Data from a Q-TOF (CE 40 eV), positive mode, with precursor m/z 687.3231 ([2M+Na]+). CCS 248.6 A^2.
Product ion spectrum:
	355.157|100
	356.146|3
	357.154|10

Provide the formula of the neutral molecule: C17H24N4OS
Precursor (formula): C34H48N8NaO2S2+
Peak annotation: 355.157 C17H24N4NaOS+
